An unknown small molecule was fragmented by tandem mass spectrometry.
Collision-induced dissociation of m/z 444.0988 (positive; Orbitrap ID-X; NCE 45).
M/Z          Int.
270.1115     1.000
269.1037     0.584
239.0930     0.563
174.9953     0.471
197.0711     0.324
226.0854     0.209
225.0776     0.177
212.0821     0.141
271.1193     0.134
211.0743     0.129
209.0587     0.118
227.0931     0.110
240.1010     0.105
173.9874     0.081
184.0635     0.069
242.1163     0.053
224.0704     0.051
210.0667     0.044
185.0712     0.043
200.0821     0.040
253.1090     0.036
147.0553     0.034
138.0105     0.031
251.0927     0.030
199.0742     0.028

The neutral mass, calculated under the [M+H]+ assumption, is 444.0988 - 1.0073 = 443.0915 Da.
146 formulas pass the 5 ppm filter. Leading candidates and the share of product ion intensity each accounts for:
C21H19Cl2N5O2 -0.1 ppm, 100%
C17H22N3O7PS -0.2 ppm, 100%
C20H19ClN5O3P +0.3 ppm, 100%
C18H22ClN3O6S -0.6 ppm, 100%
Result: C21H19Cl2N5O2 (-0.1 ppm, RDBE 14). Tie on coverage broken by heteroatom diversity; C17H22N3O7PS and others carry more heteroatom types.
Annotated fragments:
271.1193 C14H15N4O2+, loss of C7H5Cl2N
269.1037 C14H13N4O2+, loss of C7H7Cl2N
253.1090 C14H13N4O+, loss of C7H7Cl2NO
239.0930 C13H11N4O+, loss of C8H9Cl2NO
227.0931 C12H11N4O+, loss of C9H9Cl2NO
225.0776 C12H9N4O+, loss of C9H11Cl2NO
210.0667 C12H8N3O+, loss of C9H12Cl2N2O
185.0712 C11H9N2O+, loss of C10H11Cl2N3O
173.9874 C7H6Cl2N+, loss of C14H14N4O2
Fragment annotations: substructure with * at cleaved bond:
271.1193 *Oc1ccc2[nH]nc(C=Cc3cnn(CCO)c3)c2c1
269.1037 *Oc1ccc2[nH]nc(C=Cc3cnn(CCO)c3)c2c1
253.1090 *c1ccc2[nH]nc(C=Cc3cnn(CCO)c3)c2c1
239.0930 *Cn1cc(C=Cc2n[nH]c3ccc(O*)cc23)cn1
Verdict: CC(Oc1ccc2[nH]nc(C=Cc3cnn(CCO)c3)c2c1)c1c(Cl)cncc1Cl (formula C21H19Cl2N5O2).
